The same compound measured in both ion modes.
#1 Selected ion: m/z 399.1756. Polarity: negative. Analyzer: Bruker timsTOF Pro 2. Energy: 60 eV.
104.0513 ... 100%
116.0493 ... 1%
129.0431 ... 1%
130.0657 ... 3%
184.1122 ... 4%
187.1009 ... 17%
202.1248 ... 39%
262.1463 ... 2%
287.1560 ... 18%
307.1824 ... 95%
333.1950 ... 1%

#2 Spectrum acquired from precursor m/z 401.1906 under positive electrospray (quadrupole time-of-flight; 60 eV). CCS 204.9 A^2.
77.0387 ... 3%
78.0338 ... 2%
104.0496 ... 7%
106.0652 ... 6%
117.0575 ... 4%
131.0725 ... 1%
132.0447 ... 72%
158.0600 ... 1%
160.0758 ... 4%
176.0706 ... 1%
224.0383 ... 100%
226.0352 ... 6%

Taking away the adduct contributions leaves 400.1829 from 399.1756 as [M-H]-; 400.1833 from 401.1906 as [M+H]+.
{"formula": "C22H28N2O3S", "fragments": "from the [M+H]+ precursor, 224.0383 C10H10NO3S+; 160.0758 C10H10NO+; 132.0447 C8H6NO+; 106.0652 C7H8N+; 104.0496 C7H6N+", "smiles": "CC(C)c1cccc(C(C)C)c1NC(=O)c1ccc(N2CCCS2(=O)=O)cc1"}
